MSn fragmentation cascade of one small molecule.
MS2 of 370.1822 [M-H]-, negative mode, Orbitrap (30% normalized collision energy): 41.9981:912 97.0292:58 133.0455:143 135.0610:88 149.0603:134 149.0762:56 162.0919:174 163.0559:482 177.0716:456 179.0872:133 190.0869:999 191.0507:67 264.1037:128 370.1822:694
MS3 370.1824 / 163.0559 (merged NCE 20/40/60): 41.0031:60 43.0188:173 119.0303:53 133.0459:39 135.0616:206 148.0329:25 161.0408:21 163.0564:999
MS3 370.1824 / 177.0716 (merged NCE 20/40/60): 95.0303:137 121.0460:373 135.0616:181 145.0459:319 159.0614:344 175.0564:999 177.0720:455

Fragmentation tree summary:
C22H25FNO3-, minus C11H15NO2 gives C11H10FO-
Formula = C22H26FNO3
Smiles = Cc1cc(C)cc(C(O)CNC(=O)C2(c3ccc(F)cc3)CCOCC2)c1
Name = N-[2-(3,5-dimethylphenyl)-2-hydroxyethyl]-4-(4-fluorophenyl)oxane-4-carboxamide
